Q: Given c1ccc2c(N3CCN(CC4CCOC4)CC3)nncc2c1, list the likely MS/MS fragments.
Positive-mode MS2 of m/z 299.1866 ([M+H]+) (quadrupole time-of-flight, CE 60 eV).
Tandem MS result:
102.034   47 | 104.050   21 | 116.050   27 | 129.045   80 "C8H5N2+" | 131.061   41 "C8H7N2+"
170.072   30 "C10H8N3+" | 172.088   100 "C10H10N3+" | 198.103   43 "C12H12N3+"
Collision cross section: 169.4
